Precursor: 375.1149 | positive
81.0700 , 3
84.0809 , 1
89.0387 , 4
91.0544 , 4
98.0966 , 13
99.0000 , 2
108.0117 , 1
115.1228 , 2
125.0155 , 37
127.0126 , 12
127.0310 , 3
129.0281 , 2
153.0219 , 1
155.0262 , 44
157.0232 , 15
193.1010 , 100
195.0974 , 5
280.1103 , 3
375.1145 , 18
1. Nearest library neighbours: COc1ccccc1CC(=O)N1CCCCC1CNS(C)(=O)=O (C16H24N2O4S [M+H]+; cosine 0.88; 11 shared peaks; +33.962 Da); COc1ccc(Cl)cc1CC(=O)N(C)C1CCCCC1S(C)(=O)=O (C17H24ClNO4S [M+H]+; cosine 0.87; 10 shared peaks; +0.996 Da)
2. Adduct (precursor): [M+H]+
3. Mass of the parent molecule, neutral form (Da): 374.1067
4. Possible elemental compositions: C12H21F6O4P (-1.4 ppm), C16H23ClN2O4S (+2.5 ppm), C17H15F5N2O2 (+6.0 ppm), C10H22N4O9S (-8.4 ppm); 136 CHNOPSFCl formulas within 10 ppm
5. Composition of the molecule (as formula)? C16H23ClN2O4S
6. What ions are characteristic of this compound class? 125.0155 = chlorobenzyl; 91.0544 = benzyl/tropylium
7. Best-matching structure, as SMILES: COc1ccc(Cl)cc1CC(=O)N1CCCCC1CNS(C)(=O)=O
8. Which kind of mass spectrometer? Bruker timsTOF Pro 2
9. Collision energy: stepped 20/40/60 eV
10. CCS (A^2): 181.1
